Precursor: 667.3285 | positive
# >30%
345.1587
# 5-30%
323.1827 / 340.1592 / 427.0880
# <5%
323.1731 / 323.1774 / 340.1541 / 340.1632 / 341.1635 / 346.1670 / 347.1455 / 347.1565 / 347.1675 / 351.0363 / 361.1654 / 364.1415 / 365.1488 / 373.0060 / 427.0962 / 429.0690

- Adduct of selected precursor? [2M+Na]+
- What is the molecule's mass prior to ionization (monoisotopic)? 322.1693
- what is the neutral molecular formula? C17H23FN2O3
- Which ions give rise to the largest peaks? 345.1587 C17H23FN2NaO3+
- MS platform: Bruker timsTOF Pro 2
- Which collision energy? 20 eV
- CCS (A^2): 252.0
